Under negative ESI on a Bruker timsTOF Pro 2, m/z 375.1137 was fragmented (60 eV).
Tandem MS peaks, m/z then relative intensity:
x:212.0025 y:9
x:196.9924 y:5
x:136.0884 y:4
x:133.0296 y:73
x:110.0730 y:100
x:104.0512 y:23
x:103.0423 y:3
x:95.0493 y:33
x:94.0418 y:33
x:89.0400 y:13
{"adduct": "[M-H]-", "formula": "C17H20N4O4S", "rdbe": "10", "smiles": "CC(C)c1nc2n(n1)CCCC2NS(=O)(=O)c1ccc2c(c1)C(=O)OC2"}
